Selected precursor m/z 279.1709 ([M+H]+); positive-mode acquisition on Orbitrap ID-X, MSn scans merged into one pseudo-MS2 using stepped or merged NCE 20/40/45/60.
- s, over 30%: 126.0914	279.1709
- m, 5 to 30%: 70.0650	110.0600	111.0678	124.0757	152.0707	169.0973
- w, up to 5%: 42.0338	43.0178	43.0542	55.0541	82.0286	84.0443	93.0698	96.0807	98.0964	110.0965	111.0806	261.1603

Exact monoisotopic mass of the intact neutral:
278.1630
Precursor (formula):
C15H23N2O3+
Annotate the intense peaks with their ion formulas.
169.0973 C8H13N2O2+; 126.0914 C7H12NO+; 111.0678 C6H9NO+
State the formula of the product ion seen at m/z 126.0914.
C7H12NO+
Neutral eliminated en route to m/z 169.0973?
C7H10O
Identify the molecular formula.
C15H22N2O3
What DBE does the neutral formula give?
6
Substructures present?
amide
Compound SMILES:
Cc1nc(C(C)C)oc1C(=O)NC1CCOC1C1CC1
